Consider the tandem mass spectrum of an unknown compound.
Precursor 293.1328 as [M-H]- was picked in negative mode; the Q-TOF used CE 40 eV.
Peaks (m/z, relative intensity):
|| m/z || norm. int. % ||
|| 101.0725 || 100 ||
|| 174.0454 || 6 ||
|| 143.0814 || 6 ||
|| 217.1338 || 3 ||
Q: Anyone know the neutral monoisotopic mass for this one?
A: 294.1402
Q: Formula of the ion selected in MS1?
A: C15H21N2O2S-
Q: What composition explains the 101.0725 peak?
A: C4H9N2O-
Q: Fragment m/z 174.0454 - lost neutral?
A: C9H11
Q: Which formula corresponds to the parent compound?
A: C15H22N2O2S
Q: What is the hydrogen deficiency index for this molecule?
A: 6
Q: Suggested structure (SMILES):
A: CC(=O)NCCNC(=O)CSCc1cc(C)ccc1C
Q: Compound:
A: 2-{[(2,5-dimethylphenyl)methyl]sulfanyl}-N-(2-acetamidoethyl)acetamide
